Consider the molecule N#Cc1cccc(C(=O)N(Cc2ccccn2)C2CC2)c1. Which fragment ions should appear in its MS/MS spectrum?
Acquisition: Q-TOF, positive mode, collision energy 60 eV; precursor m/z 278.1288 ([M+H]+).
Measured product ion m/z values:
# >30%
102.0345 [C7H4N+]
# 5-30%
75.0231 [C6H3+] 130.0293 [C8H4NO+] 130.0409
# <5%
74.0151 [C6H2+] 76.0187 [C5H2N+] 92.0505 [C6H6N+]
CCS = 168.1
